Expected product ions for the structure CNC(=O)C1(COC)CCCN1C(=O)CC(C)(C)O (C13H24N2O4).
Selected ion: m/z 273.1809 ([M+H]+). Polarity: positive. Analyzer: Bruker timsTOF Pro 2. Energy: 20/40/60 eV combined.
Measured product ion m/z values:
mz: [67.042,82.065,83.049,84.081,85.065,100.076,110.060,114.092,156.103,173.129,183.114,184.098,196.134,214.145,223.145,224.128,255.171]
rel: [2,21,5,2,2,3,2,100,4,13,9,12,24,3,11,12,3]
assignment: ["C4H5N+","C5H8N+","C5H7O+","C5H10N+","C5H9O+","C5H10NO+","C6H8NO+","C6H12NO+","C8H14NO2+","C8H17N2O2+","C9H15N2O2+","C9H14NO3+","C11H18NO2+","C11H20NO3+","C12H19N2O2+","C12H18NO3+","C13H23N2O3+"]
Collision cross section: 158.4
